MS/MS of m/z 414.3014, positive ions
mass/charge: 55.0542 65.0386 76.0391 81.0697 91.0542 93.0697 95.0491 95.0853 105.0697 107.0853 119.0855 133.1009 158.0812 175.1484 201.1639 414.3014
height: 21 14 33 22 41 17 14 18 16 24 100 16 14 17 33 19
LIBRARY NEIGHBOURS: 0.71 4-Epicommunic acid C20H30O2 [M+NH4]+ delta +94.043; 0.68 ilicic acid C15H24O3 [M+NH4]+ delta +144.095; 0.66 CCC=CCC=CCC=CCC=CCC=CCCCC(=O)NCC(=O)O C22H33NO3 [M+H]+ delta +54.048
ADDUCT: [M+H-2H2O]+
NEUTRAL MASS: 449.3141
FORMULA: C26H43NO5
PRECURSOR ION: C26H40NO3+
FRAGMENTS: 201.1639 C15H21+, 119.0855 C9H11+, 91.0542 C7H7+
CLASS: Steroids and steroid derivatives / Bile acids, alcohols and derivatives
NP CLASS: Terpenoids / Steroids / Cholane steroids
SMILES: CC(CCC(=O)NCC(=O)O)C1CCC2C3C(O)CC4CC(O)CCC4(C)C3CCC12C
MAIN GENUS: Homo
INSTRUMENT: Orbitrap ID-X, MSn scans merged into one pseudo-MS2
COLLISION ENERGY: stepped or merged NCE 20/30/40/60
